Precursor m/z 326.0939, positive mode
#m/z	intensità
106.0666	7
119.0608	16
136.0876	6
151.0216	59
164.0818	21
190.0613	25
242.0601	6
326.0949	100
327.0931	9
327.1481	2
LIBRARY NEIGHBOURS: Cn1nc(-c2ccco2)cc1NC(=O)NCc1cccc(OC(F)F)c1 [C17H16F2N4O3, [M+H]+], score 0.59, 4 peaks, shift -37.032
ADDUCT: [M+Na]+
FORMULA: C15H17N3O2S
FRAGMENTS: 242.0601 C12H13NNaOS+; 164.0818 C8H10N3O+; 151.0216 C8H7OS+; 136.0876 C7H10N3+; 119.0608 C7H7N2+
NAME: 3-(1-{4H,5H,6H-cyclopenta[b]thiophene-2-carbonyl}pyrrolidin-2-yl)-5-methyl-1,2,4-oxadiazole
SMILES: Cc1nc(C2CCCN2C(=O)c2cc3c(s2)CCC3)no1
INSTRUMENT: Bruker timsTOF Pro 2
COLLISION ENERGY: 20/40/60 eV combined
CCS: 181.8
